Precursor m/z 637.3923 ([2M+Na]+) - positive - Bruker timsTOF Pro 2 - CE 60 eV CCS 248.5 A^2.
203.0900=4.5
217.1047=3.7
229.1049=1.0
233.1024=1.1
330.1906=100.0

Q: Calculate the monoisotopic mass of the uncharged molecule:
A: 307.2008
Q: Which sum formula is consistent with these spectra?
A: C15H25N5O2
Q: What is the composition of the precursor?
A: C30H50N10NaO4+
Q: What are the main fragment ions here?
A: 330.1906 C15H25N5NaO2+, 203.0900 C8H12N4NaO+
Q: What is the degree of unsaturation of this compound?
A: 6
Q: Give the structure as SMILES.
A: N1(C(=O)CN(CC)C2CC2)CC(OC)CC1c1nc(C)n[nH]1
